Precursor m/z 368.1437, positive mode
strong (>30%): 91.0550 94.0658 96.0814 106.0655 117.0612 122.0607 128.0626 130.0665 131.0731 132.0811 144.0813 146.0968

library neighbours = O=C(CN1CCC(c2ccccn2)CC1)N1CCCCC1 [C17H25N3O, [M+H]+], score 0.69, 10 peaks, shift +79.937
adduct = [M+H]+
candidate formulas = C13H21N9S2 (+0.8 ppm), C20H21N3O2S (+2.7 ppm), C15H21F4N3OS (+6.2 ppm), C18H20F3N3S (+9.3 ppm); 86 CHNOPSFCl formulas within 10 ppm
formula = C20H21N3O2S
fragments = 144.0813 C10H10N+; 132.0811 C9H10N+; 130.0665 C9H8N+; 122.0607 C7H8NO+; 94.0658 C6H8N+
smiles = O=C(Nc1cccc(CSc2ccccn2)c1)C1CC(=O)N(C2CC2)C1
instrument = Bruker timsTOF Pro 2
collision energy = 60 eV
ccs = 183.5
